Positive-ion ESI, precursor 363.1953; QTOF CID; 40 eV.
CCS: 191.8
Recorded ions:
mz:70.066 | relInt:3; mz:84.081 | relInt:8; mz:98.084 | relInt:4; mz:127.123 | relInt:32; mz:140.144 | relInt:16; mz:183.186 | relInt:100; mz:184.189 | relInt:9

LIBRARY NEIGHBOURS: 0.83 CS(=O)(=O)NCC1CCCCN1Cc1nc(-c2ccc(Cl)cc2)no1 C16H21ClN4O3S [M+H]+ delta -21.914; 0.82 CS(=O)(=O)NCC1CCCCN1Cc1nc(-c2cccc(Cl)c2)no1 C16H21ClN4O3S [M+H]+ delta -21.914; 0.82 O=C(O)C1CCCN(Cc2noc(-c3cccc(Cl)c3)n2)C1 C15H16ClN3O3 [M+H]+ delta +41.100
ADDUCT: [M+H]+
FORMULA: C19H27ClN4O
RDBE: 8
GROUPS: tertiary amine, benzene ring, piperazine, pyrimidine, aryl chloride
SMILES: CC(C)(C)CCN1CCN(Cc2nc3ccc(Cl)cc3c(=O)[nH]2)CC1
NAME: 6-chloro-2-{[4-(3,3-dimethylbutyl)piperazin-1-yl]methyl}-3,4-dihydroquinazolin-4-one
